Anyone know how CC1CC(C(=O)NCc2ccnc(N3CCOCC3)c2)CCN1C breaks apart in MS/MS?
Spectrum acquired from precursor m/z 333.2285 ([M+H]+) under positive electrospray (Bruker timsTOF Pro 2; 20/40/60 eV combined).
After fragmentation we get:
83.0859:3[C6H11+] 112.1123:7[C7H14N+] 132.0694:3[C8H8N2+] 133.0759:2[C8H9N2+] 134.0843:2[C8H10N2+] 140.1073:60[C8H14NO+] 177.1032:8[C10H13N2O+] 302.1868:2[C17H24N3O2+] 333.2294:100[C18H29N4O2+]
Ion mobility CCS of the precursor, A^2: 189.7
